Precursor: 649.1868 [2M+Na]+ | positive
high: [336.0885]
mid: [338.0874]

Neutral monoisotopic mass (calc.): 313.0984. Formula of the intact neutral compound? C14H19NO5S. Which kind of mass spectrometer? Bruker timsTOF Pro 2. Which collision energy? 20/40/60 eV combined. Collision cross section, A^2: 242.3.
